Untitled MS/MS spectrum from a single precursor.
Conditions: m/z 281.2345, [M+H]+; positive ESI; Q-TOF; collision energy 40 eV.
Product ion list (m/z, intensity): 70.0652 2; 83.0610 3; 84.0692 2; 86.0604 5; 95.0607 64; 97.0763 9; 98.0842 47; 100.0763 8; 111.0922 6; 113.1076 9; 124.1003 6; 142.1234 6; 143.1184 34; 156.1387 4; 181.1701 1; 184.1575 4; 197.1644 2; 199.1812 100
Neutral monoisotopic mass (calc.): 280.2263. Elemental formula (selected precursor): C15H29N4O+. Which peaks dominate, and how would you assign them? 199.1812 C11H23N2O+, 143.1184 C7H15N2O+, 113.1076 C6H13N2+, 111.0922 C6H11N2+, 100.0763 C5H10NO+, 98.0842 C5H10N2+, 97.0763 C5H9N2+, 95.0607 C5H7N2+. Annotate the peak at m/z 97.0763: C5H9N2+. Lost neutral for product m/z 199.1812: C4H6N2. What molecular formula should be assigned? C15H28N4O. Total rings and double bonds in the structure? 4. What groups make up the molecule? alcohol; tertiary amine; piperazine; imidazole. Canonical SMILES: Cn1ccnc1CN1CCN(CC(O)C(C)(C)C)CC1.
